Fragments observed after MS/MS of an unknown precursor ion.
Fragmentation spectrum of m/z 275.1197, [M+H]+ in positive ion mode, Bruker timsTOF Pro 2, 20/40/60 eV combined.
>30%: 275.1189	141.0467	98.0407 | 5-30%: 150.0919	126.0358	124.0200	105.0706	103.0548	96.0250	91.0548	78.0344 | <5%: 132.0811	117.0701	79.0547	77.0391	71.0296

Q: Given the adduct [M+H]+, what is the neutral mass? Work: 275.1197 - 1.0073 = 274.1124 Da.
formula_candidates=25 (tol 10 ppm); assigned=C15H15FN2O2; error=+2.4 ppm; rdbe=9
Explaining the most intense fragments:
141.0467 C6H6FN2O+, loss of C9H10O
126.0358 C6H5FNO+, loss of C9H11NO
124.0200 C6H3FNO+, loss of C9H13NO
117.0701 C9H9+, loss of C6H7FN2O2
98.0407 C5H5FN+, loss of C10H11NO2
96.0250 C5H3FN+, loss of C10H13NO2
78.0344 C5H4N+, loss of C10H12FNO2
Q: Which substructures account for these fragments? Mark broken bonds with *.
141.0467 *NC(=O)c1cncc(F)c1
126.0358 *C(=O)c1cncc(F)c1
124.0200 *C(=O)c1cncc(F)c1
117.0701 *CCC(*)c1ccccc1
The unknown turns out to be 5-fluoro-N-(3-hydroxy-1-phenylpropyl)pyridine-3-carboxamide; its formula is C15H15FN2O2 and its SMILES is O=C(NC(CCO)c1ccccc1)c1cncc(F)c1.
